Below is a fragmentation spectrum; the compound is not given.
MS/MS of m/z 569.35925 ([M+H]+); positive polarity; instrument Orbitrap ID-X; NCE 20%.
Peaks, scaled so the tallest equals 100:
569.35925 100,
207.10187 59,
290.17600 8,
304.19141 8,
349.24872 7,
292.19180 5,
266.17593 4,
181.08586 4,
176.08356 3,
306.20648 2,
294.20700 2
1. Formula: C33H48N2O6
2. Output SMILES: COc1cc(C=CCCCN2CCCN(CCCC=Cc3cc(OC)c(OC)c(OC)c3)CC2)cc(OC)c1OC
